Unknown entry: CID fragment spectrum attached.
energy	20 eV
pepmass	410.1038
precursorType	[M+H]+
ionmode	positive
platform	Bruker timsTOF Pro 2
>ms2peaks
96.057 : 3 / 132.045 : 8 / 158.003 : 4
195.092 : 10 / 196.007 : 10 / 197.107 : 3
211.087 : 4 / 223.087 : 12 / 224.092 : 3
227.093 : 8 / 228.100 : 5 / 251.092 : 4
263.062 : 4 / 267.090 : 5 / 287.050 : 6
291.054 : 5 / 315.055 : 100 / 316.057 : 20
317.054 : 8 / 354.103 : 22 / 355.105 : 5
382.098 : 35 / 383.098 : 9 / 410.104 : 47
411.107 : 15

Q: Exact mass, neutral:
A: 409.0957
Q: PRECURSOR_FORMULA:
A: C18H16N7O3S+
Q: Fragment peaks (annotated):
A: 315.055 C14H11N4O3S+; 291.054 C12H11N4O3S+; 196.007 C8H6NO3S+; 158.003 C4H4N3O2S+; 132.045 C8H6NO+
Q: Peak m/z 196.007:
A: C8H6NO3S+
Q: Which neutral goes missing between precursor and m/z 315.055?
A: C4H5N3
Q: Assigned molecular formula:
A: C18H15N7O3S
Q: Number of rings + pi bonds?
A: 15
Q: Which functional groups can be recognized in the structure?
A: amide, sulfonamide, benzene ring, pyrimidine
Q: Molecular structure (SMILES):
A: O=C(Cn1nnc2ccccc21)Nc1ccc(S(=O)(=O)Nc2ncccn2)cc1
